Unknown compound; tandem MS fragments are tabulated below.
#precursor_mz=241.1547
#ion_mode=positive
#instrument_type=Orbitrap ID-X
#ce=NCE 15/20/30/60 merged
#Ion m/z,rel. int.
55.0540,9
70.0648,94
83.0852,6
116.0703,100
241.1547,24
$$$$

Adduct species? [M+H]+. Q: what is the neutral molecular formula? C12H20N2O3. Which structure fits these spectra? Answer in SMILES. O=C(O)C1CCCN1C(=O)NC1CCCCC1.
